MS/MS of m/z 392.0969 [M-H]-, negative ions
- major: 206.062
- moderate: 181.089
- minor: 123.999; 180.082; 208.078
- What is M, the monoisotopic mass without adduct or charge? 393.1035
- Which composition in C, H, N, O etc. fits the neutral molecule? C22H19NO4S
- Major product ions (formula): 208.078 C14H10NO-; 206.062 C14H8NO-
- Structure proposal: O=C(O)c1cccc(C(=O)Nc2cccc(CS(=O)Cc3ccccc3)c2)c1
- Which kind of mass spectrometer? Bruker timsTOF Pro 2
- CE: 60 eV
- CCS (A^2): 193.7
